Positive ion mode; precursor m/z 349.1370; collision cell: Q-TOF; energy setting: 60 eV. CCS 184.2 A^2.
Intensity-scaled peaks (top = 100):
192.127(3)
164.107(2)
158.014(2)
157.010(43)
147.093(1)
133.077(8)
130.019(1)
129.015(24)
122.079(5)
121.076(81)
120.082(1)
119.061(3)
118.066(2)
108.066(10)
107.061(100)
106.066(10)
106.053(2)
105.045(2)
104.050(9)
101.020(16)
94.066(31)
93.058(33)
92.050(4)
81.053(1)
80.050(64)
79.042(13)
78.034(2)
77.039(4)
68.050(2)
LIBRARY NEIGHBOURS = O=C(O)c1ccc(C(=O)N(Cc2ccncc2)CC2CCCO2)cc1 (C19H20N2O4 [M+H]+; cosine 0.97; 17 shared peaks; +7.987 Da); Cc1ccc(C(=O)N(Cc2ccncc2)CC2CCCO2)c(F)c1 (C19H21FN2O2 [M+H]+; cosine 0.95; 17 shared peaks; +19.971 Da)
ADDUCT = [M+H]+
FORMULA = C18H18F2N2O3
SMILES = O=C(c1cc(F)c(O)c(F)c1)N(Cc1ccncc1)CC1CCCO1
